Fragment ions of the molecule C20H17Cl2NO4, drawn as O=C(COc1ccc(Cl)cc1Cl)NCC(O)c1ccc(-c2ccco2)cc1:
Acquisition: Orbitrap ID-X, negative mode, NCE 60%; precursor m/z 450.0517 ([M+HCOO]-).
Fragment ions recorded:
44.998 13
75.008 75
124.979 4
159.972 7
160.956 100
